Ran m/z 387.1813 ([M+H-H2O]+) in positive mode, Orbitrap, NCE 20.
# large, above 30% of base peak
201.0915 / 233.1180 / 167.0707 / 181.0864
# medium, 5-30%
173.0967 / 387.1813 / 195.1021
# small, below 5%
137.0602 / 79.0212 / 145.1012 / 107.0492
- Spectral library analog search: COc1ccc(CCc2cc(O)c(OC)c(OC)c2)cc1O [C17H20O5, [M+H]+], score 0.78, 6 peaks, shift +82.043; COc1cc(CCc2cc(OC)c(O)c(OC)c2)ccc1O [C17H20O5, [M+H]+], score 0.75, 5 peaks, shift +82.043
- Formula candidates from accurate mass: C23H32O2S2 (+0.5 ppm), C22H28O7 (+2.7 ppm), C12H27ClF2N8O3 (-4.2 ppm), C20H31ClF2N2S (-4.6 ppm); 57 CHNOPSFCl formulas within 5 ppm
- Anyone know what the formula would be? C22H28O7
- What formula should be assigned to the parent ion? C22H27O6+
- Identify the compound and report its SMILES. COc1cc(C2OC(c3cc(OC)c(O)c(OC)c3)C(C)C2C)cc(OC)c1O
- What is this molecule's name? Fragransin B2
- Known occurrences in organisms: Licaria aurea
